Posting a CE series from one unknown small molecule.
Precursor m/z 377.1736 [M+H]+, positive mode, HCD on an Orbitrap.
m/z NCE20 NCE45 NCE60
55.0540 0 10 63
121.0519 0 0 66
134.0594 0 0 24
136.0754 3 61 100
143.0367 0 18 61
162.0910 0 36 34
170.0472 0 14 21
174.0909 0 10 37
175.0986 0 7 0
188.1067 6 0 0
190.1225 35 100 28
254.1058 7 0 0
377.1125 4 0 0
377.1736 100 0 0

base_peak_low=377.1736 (C19H26ClN4O2+); base_peak_high=136.0754 (C8H10NO+)
Which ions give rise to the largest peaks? 190.1225 C12H16NO+; 174.0909 C11H12NO+; 170.0472 C7H9ClN3+; 162.0910 C10H12NO+; 143.0367 C6H8ClN2+; 136.0754 C8H10NO+; 134.0594 C8H8NO+; 55.0540 C4H7+
Which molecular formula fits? C19H25ClN4O2
Which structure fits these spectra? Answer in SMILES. COc1ccccc1N1CCC(NC(=O)Cn2nc(C)c(Cl)c2C)CC1
